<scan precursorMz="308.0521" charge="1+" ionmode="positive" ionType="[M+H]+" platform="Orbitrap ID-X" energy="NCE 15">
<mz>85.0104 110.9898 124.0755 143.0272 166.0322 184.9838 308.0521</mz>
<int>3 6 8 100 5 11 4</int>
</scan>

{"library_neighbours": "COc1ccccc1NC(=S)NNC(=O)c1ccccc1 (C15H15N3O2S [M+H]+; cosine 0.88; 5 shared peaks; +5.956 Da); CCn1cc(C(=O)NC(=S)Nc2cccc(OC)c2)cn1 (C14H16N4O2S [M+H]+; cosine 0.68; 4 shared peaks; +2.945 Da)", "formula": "C13H13N3O2S2", "fragments": "184.9838 C6H5N2OS2+, 166.0322 C8H8NOS+, 143.0272 C5H7N2OS+, 124.0755 C7H10NO+, 110.9898 C5H3OS+, 85.0104 C4H5S+", "rdbe": "9", "smiles": "N(NC(=S)Nc1ccc(OC)cc1)C(=O)c1cccs1"}
